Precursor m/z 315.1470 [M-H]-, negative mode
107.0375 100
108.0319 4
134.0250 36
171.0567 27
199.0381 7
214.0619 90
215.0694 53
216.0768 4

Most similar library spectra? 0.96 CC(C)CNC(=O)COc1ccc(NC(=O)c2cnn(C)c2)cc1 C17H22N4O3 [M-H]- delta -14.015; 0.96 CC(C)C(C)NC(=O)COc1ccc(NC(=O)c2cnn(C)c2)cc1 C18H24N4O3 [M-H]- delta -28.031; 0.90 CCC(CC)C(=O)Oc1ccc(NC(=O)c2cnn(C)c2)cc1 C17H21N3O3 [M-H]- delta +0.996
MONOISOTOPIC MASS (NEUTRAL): 316.1535
What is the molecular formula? C16H20N4O3
Main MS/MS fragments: 216.0768 C11H10N3O2-, 214.0619 C11H8N3O2-, 171.0567 C10H7N2O-, 134.0250 C7H4NO2-, 108.0319 C5H4N2O-
Going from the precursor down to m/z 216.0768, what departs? C5H9NO
What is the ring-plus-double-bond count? 9
Groups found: amide; benzene ring; pyrazole
Give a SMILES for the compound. CC(C)NC(=O)COc1ccc(NC(=O)c2cnn(C)c2)cc1
MS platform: Bruker timsTOF Pro 2
CE: 40 eV
CCS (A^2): 187.7
